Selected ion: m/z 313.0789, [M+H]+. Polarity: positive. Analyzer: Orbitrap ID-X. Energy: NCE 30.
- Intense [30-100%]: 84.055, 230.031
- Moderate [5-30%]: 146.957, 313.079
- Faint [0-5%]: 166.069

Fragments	230.031 C9H12NO2S2+; 146.957 C4H3O2S2+; 84.055 C3H6N3+
Formula	C12H16N4O2S2
Rdbe	7
Groups	sulfonamide, piperidine, thiophene
Name	2-(4-METHYL-4H-1,2,4-TRIAZOL-3-YL)-1-(THIOPHENE-2-SULFONYL)PIPERIDINE
Smiles	Cn1cnnc1C1CCCCN1S(=O)(=O)c1cccs1
